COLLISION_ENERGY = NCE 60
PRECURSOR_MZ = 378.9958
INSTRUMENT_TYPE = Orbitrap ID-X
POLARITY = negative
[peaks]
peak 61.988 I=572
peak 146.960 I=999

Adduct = [M+Cl]-
Neutral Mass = 344.0265
Formula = C13H14Cl2N4OS
